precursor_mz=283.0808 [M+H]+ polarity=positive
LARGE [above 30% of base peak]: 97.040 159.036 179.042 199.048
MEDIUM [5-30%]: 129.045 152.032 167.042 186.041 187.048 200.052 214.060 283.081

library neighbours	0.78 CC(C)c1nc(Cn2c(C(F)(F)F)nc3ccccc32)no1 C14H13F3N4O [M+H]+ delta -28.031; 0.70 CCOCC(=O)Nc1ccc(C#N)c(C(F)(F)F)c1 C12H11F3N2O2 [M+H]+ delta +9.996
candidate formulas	C13H14O7 (-1.5 ppm), C12H9F3N4O (+2.4 ppm), C8H14F4O6 (+3.1 ppm); 38 CHNOPSFCl formulas within 10 ppm
formula	C12H9F3N4O
smiles	Cc1nc(Cn2c(C(F)(F)F)nc3ccccc32)no1
name	1-[(5-methyl-1,2,4-oxadiazol-3-yl)methyl]-2-(trifluoromethyl)-1H-1,3-benzodiazole
instrument	Bruker timsTOF Pro 2
collision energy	40 eV
ccs	152.9
